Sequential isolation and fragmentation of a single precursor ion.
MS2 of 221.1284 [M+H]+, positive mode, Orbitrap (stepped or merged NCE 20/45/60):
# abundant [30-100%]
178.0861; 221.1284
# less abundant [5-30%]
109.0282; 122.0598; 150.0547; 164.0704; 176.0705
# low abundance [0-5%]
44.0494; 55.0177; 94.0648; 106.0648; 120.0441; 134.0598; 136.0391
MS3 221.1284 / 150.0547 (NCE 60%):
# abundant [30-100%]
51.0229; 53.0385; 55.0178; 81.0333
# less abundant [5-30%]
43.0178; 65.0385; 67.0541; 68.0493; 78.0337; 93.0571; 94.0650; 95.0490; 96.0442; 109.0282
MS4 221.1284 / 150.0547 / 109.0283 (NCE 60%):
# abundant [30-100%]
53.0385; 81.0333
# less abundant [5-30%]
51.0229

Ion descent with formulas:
C12H17N2O2+, minus C4H9N gives C8H8NO2+, minus C2H3N gives C6H5O2+
Molecular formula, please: C12H16N2O2. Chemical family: Organoheterocyclic compounds > Diazinanes > Piperazines. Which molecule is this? Eltoprazine. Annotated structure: c1cc2c(c(N3CCNCC3)c1)OCCO2.
